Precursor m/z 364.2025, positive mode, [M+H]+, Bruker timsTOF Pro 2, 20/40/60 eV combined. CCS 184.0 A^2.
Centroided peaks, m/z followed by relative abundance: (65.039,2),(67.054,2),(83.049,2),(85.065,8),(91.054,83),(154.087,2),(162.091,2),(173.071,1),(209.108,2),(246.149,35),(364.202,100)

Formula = C22H25N3O2
Smiles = O=C(CCn1cnc2ccccc21)N(Cc1ccccc1)CC1CCCO1
